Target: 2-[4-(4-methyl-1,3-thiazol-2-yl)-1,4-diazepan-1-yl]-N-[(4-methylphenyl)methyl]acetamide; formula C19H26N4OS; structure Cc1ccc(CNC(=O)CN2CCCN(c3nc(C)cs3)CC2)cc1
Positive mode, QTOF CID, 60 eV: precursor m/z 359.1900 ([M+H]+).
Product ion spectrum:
{"peakList": [[77.0396, 10], [79.0554, 12], [100.0223, 20], [103.0549, 10], [105.0708, 100], [114.0383, 12], [125.0174, 18], [127.0333, 86], [141.0489, 45], [155.0645, 34], [165.0486, 17], [167.0646, 90]]}
CCS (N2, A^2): 188.2
